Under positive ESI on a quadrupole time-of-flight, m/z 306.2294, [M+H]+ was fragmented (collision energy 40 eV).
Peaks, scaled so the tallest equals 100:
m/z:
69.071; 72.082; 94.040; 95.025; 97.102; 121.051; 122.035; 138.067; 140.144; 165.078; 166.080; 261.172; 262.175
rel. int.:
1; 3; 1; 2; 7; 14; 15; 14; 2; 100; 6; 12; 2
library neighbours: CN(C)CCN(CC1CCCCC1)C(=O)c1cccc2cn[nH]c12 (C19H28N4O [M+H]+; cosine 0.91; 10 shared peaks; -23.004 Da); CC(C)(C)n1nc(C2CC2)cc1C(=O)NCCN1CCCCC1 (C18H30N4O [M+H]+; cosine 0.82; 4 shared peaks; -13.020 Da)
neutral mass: 305.2216
formula: C16H27N5O
neutral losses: C2H7N (dimethylamine or ethylamine) to 261.172
rdbe: 6
smiles: CN(C)CCN(CC1CCCCC1)C(=O)c1cncnc1N
